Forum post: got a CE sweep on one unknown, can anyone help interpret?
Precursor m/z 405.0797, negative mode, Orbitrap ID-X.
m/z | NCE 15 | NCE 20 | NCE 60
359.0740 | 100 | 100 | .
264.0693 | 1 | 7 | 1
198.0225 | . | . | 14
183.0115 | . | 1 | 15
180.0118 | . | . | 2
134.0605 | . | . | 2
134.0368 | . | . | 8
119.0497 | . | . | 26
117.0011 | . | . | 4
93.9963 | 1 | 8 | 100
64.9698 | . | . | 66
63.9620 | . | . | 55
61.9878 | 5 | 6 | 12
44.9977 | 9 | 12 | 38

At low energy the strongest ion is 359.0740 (C14H19N2O5S2-), but at high energy 93.9963 (CH4NO2S-) outgrows it.
Q: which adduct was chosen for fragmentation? [M+HCOO]-
Chemical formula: C14H20N2O5S2
Structure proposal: c1cc2c(c(S(=O)(=O)N3CCC(S(=O)(=O)NC)CC3)c1)OCC2
